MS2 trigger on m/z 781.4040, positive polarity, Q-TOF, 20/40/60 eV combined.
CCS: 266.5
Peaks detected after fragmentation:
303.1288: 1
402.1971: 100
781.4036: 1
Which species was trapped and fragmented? [2M+Na]+
Exact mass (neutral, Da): 379.2071
Formula: C20H27F2N3O2
